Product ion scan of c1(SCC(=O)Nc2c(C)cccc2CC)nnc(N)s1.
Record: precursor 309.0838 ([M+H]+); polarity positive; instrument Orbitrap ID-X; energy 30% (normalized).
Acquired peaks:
70.0396 6
98.0345 61
145.9839 10
173.9791 100
291.0744 3
